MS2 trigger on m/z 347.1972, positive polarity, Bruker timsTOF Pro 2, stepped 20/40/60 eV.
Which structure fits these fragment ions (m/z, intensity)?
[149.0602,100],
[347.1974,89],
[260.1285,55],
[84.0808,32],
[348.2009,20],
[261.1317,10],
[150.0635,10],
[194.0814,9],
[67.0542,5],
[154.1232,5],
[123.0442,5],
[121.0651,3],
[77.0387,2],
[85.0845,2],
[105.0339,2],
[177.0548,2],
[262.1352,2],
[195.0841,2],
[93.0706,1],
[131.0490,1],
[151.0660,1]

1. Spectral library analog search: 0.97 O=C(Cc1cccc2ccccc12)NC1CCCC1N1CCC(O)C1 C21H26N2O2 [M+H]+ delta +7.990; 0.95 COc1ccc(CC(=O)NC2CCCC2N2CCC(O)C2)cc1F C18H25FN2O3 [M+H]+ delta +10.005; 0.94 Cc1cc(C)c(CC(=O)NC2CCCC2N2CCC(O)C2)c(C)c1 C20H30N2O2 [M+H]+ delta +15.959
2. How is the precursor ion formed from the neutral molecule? [M+H]+
3. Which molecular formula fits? C19H26N2O4
4. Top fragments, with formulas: 260.1285 C15H18NO3+; 194.0814 C10H12NO3+; 149.0602 C9H9O2+; 84.0808 C5H10N+; 67.0542 C5H7+
5. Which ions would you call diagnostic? 77.0387 = phenyl
6. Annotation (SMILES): O=C(Cc1ccc2c(c1)OCCO2)NC1CCCC1N1CCC(O)C1
